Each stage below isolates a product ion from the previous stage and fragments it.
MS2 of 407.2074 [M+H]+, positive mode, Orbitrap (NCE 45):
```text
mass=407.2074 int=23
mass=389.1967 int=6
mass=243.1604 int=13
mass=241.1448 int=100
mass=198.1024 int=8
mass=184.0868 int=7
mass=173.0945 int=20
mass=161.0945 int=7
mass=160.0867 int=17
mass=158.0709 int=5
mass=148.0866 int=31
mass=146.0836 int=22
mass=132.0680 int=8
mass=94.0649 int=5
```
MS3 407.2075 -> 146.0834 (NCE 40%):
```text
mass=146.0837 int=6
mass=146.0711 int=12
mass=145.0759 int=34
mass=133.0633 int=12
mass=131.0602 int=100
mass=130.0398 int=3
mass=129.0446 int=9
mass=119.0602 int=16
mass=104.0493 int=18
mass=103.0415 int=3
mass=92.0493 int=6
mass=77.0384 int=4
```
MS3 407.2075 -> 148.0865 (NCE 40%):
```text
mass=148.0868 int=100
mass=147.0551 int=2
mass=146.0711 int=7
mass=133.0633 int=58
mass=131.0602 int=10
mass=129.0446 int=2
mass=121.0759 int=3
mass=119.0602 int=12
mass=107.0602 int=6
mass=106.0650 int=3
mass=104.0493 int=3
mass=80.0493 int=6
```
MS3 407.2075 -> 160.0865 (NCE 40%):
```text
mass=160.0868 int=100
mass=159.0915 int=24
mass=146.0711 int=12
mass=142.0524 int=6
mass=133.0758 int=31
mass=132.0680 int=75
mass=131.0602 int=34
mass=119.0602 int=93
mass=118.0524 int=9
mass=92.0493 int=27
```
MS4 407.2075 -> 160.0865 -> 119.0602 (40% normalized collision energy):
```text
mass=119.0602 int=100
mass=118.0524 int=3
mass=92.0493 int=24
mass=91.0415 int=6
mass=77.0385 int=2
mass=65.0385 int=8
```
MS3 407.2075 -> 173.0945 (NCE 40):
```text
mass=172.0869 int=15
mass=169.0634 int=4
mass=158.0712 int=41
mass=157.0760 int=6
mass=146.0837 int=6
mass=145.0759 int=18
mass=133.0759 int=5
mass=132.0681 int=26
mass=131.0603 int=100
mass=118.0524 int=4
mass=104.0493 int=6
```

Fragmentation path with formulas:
C23H27N4O3+ -(C15H17NO3)-> C8H10N3+
C23H27N4O3+ -(C14H17NO3)-> C9H10N3+ -(C2H3N)-> C7H7N2+
C23H27N4O3+ -(C13H16NO3)-> C10H11N3+
Which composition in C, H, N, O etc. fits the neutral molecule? C23H26N4O3. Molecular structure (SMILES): COc1ccccc1OCC(=O)N1CC2CN(c3nc4ccccc4n3C)CC2C1.
